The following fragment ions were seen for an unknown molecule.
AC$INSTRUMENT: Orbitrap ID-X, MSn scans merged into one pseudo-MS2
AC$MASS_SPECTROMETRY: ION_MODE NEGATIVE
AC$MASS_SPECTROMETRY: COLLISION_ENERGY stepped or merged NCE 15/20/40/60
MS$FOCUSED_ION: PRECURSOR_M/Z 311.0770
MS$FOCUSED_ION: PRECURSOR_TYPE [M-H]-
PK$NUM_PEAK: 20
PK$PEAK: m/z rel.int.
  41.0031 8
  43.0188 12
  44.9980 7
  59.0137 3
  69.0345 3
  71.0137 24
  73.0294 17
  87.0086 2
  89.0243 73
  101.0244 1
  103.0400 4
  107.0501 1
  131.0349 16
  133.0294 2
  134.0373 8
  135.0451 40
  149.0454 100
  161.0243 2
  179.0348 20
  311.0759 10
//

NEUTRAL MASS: 312.0845
PRECURSOR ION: C14H15O8-
FRAGMENTS: 149.0454 C5H9O5-, 135.0451 C8H7O2-, 89.0243 C3H5O3-
NEUTRAL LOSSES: C9H6O3 (a caffeoyl unit) to 149.0454
DIAGNOSTIC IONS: 179.0348 = caffeate
FORMULA: C14H16O8
RDBE: 7
CLASS: Hydroxycinnamic acids and derivatives
NP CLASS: Shikimates and Phenylpropanoids > Phenylpropanoids (C6-C3)
GROUPS: carboxylic acid, ester, phenol, alcohol, benzene ring
SMILES: CC(O)(C(=O)O)C(O)COC(=O)C=Cc1ccc(O)c(O)c1
NAME: 4-[(E)-3-(3,4-dihydroxyphenyl)prop-2-enoyl]oxy-2,3-dihydroxy-2-methylbutanoic acid
REPORTED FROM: Bidens pilosa
